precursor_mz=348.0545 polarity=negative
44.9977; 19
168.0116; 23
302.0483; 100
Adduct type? [M+HCOO]-. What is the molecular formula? C15H13NO4S. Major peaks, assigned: 302.0483 C15H12NO4S-. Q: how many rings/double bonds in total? 10. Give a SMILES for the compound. O=C(NCC(O)c1ccc(-c2ccco2)o1)c1cccs1. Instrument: Orbitrap ID-X. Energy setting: NCE 15.
